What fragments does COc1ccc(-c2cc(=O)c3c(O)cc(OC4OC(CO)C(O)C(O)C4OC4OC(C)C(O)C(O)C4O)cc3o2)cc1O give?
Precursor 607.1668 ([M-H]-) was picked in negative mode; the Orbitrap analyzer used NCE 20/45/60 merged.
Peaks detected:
strong (>30%): 284.0317 [C15H8O6-] 299.0555 [C16H11O6-]
medium (5-30%): 607.1686 [C28H31O15-]
